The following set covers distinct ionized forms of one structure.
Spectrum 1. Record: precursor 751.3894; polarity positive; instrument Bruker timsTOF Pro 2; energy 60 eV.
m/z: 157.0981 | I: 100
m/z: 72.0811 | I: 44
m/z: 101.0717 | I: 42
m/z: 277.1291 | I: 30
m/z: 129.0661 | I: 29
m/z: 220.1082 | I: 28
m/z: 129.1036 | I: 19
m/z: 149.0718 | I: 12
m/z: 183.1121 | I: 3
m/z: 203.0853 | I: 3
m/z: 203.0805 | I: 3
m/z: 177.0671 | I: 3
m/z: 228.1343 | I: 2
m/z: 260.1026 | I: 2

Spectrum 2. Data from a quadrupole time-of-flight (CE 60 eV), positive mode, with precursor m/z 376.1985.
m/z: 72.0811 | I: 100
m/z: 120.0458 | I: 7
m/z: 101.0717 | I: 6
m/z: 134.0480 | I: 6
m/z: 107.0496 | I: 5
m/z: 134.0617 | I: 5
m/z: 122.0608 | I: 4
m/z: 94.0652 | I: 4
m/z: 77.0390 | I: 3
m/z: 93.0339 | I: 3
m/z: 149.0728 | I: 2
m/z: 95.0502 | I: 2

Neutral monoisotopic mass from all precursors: 375.1911 from 751.3894 as [2M+H]+; 375.1912 from 376.1985 as [M+H]+.
{"formula": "C18H25N5O4", "fragments": "from the [M+H]+ precursor, 122.0608 C7H8NO+, 120.0458 C7H6NO+, 107.0496 C7H7O+, 101.0717 C4H9N2O+, 72.0811 C4H10N+", "name": "(2S)-2-amino-N-[({1-[3-(2-methoxyphenyl)-1,2,4-oxadiazol-5-yl]ethyl}carbamoyl)methyl]-3-methylbutanamide", "smiles": "COc1ccccc1-c1noc(C(C)NC(=O)CNC(=O)C(N)C(C)C)n1"}
